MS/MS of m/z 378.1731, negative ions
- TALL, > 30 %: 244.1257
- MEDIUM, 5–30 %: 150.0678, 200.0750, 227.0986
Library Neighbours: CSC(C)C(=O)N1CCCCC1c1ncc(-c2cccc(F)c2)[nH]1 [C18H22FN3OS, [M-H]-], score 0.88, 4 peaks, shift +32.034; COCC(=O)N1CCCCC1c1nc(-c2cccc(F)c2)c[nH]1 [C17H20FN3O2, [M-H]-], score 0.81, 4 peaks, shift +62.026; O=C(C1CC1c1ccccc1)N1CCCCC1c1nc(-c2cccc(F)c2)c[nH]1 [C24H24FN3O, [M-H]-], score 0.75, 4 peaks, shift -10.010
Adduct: [M-H]-
Formula: C21H22FN5O
Fragments: 244.1257 C14H15FN3-; 227.0986 C14H12FN2-; 200.0750 C12H9FN2-; 150.0678 C7H8N3O-
Rdbe: 13
Smiles: N1(C(=O)CCc2cncnc2)CCCCC1c1ncc(-c2cccc(F)c2)[nH]1
Instrument: Bruker timsTOF Pro 2
Collision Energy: 40 eV
Ccs: 203.5
